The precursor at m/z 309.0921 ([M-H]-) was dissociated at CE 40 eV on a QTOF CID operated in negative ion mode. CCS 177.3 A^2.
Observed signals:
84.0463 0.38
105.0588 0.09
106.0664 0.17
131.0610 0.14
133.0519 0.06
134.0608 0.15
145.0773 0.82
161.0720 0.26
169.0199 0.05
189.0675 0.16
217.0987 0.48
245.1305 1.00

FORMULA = C14H18N2O4S
NAME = N-methyl-4-{7-oxa-4-azaspiro[2.5]octane-4-carbonyl}benzene-1-sulfonamide
SMILES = CNS(=O)(=O)c1ccc(C(=O)N2CCOCC23CC3)cc1
